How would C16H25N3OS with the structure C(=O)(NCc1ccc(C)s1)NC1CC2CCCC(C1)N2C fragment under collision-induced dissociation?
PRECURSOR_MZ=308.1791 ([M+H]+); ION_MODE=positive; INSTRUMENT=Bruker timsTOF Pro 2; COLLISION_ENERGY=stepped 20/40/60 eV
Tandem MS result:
peaks <- data.frame(productMz = c(70.066, 77.039, 79.055, 81.071, 96.082, 107.086, 111.027, 112.113, 138.128, 181.134, 308.180),
  intensity = c(4, 3, 8, 5, 3, 2, 26, 3, 16, 53, 100),
  ion = c("C4H8N+", "C6H5+", "C6H7+", "C6H9+", "C6H10N+", "C8H11+", "C6H7S+", "C7H14N+", "C9H16N+", "C10H17N2O+", "C16H26N3OS+"))
CCS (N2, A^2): 181.4
